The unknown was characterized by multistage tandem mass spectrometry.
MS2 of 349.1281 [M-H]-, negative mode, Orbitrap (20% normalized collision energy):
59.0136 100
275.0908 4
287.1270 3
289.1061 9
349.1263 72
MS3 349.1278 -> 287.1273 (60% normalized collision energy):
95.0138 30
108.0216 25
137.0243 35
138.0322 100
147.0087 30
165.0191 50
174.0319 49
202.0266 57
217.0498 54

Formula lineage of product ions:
C18H21O7- -(CH2O3)-> C17H19O4-
{"formula": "C18H22O7", "class": "Benzopyrans / 1-benzopyrans", "smiles": "COc1cc(OC)c2c(=O)cc(CC(O)CCCCC(=O)O)oc2c1"}
